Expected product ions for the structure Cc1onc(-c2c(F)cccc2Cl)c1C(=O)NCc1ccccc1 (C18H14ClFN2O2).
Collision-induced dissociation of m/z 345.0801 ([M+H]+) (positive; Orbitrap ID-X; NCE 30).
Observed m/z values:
91.0539 100 C7H7+
195.9959 31 C9H4ClFNO+
238.0069 9 C11H6ClFNO2+
174.0371 9
345.0801 5 C18H15ClFN2O2+
